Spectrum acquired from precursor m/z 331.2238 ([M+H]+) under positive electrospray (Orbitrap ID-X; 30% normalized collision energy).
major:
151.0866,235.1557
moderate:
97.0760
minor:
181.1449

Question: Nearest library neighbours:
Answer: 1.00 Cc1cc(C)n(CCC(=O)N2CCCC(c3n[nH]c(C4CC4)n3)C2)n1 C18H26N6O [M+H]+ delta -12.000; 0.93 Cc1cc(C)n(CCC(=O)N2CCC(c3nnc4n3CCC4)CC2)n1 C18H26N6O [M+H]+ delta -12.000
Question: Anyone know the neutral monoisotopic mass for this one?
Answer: 330.2168
Question: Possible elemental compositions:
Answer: C17H26N6O (-0.9 ppm), C22H28F2 (+1.9 ppm), C16H30N2O5 (+3.2 ppm); 8 CHNOPSFCl formulas within 5 ppm
Question: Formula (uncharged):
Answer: C17H26N6O
Question: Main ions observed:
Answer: 235.1557 C12H19N4O+, 151.0866 C8H11N2O+, 97.0760 C5H9N2+
Question: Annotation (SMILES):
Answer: C1(c2nncn2CC)CCN(C(=O)CCn2nc(C)cc2C)CC1
Question: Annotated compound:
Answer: 3-(3,5-DIMETHYL-1H-PYRAZOL-1-YL)-1-[4-(4-ETHYL-4H-1,2,4-TRIAZOL-3-YL)PIPERIDIN-1-YL]PROPAN-1-ONE
